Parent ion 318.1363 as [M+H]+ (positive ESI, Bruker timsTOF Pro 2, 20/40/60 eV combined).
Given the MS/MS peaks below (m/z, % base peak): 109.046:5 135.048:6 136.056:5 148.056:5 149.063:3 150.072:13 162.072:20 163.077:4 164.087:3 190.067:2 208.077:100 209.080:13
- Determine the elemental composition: C15H16FN5O2
- Inferred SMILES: O=C(O)C1Cc2cc(F)ccc2N(Cc2nnnn2C2CC2)C1
